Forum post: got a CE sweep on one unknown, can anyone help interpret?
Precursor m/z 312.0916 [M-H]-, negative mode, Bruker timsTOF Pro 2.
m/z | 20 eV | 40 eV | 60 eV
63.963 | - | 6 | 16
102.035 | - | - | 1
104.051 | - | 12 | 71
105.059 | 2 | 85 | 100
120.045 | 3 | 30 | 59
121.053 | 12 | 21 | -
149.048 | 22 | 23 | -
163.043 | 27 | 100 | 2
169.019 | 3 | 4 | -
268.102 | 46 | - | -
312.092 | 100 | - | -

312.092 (C14H18NO5S-) rules the low-energy spectrum, and 105.059 (C7H7N-) rules the high-energy one.
Fragment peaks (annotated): 268.102 C13H18NO3S-, 163.043 C6H11O3S-, 120.045 C7H6NO-, 105.059 C7H7N-, 104.051 C7H6N-, 63.963 O2S-
Formula: C14H19NO5S
Structure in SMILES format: O1CCCCC1CS(=O)(=O)N(C)c1ccc(C(=O)O)cc1
